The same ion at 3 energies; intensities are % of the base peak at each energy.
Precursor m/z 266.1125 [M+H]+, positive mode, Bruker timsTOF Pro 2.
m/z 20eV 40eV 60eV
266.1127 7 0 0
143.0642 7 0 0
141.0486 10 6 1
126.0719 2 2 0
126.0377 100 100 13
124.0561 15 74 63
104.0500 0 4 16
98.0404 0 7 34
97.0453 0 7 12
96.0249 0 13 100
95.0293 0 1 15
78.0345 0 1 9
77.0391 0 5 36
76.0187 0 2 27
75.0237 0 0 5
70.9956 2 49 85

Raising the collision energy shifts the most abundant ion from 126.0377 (C6H8NS+) to 96.0249 (C5H3FN+).
Peak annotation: 126.0377 C6H8NS+, 124.0561 C7H7FN+, 104.0500 C7H6N+, 98.0404 C5H5FN+, 96.0249 C5H3FN+, 95.0293 C6H4F+, 76.0187 C5H2N+
State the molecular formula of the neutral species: C13H16FN3S
Write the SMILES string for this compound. CCc1nc(CNC(C)c2cncc(F)c2)cs1
